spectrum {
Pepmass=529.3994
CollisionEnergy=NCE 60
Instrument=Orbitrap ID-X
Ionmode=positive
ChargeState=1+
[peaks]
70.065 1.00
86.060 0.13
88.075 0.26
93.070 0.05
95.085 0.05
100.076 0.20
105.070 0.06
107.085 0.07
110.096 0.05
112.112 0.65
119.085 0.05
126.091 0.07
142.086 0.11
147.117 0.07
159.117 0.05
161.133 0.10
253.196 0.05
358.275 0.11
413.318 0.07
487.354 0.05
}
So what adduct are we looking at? [M]+. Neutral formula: C32H53N2O4+. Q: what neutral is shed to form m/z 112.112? C25H39NO4. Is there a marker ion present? 100.076 = methylene-morpholinium; 70.065 = pyrrolinium (proline/pyrrolidine immonium). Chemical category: Steroid esters. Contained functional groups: ester; alcohol; tertiary amine; quaternary ammonium; morpholine; pyrrolidine; steroid-type tetracycle. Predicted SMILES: C=CC[N+]1(C2CC3C4CCC5CC(O)C(N6CCOCC6)CC5(C)C4CCC3(C)C2OC(C)=O)CCCC1. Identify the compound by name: Rocuronium.
